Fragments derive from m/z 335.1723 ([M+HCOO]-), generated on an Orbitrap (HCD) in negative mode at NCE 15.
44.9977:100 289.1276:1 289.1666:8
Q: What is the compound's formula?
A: C15H22N4O2
Q: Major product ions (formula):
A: 289.1666 C15H21N4O2-
Q: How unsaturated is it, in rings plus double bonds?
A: 7
Q: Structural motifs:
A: amide, pyrazole
Q: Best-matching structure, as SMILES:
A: Cc1noc(C)c1C(C)(C)NC(=O)c1cnn(C(C)C)c1
